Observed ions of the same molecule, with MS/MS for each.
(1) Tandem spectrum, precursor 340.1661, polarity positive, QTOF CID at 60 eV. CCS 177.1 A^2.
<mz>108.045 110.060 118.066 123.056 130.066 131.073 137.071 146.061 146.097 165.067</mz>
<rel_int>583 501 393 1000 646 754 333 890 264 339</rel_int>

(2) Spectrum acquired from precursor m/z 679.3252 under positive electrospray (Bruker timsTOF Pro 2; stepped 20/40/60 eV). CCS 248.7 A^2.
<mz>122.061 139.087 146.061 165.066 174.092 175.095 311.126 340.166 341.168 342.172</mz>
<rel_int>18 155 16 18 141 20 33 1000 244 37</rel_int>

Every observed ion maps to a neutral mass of 339.1588 from 340.1661 as [M+H]+; 339.1590 from 679.3252 as [2M+H]+.
Formula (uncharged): C19H21N3O3. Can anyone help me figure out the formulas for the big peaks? from the [2M+H]+ precursor, 340.166 C19H22N3O3+; 174.092 C11H12NO+; 139.087 C7H11N2O+. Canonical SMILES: CCOc1cccc2[nH]cc(CC(=O)NCc3ccncc3OC)c12.
